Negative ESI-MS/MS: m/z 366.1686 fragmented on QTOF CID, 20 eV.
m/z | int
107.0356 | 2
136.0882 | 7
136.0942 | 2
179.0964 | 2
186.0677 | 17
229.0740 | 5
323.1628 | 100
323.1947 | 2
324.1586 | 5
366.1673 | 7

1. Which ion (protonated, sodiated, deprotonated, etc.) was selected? [M-H]-
2. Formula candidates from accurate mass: C20H24F3NO2 (-0.1 ppm), C18H21N7O2 (+0.6 ppm), C18H29N3OS2 (+1.8 ppm), C22H25NO4 (-6.8 ppm); 56 CHNOPSFCl formulas within 10 ppm
3. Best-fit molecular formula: C18H21N7O2
4. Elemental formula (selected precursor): C18H20N7O2-
5. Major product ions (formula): 324.1586 C16H18N7O-, 323.1628 C17H19N6O-, 229.0740 C11H9N4O2-, 186.0677 C10H8N3O-, 136.0882 C7H10N3-
6. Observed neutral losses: CHNO (isocyanic acid) to 323.1628
7. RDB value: 12
8. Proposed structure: Cc1nnc(C(NC(=O)c2cc(C(N)=O)n(-c3ccccc3)n2)C(C)C)[nH]1
9. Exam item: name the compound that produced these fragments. N3-[2-methyl-1-(5-methyl-4H-1,2,4-triazol-3-yl)propyl]-1-phenyl-1H-pyrazole-3,5-dicarboxamide
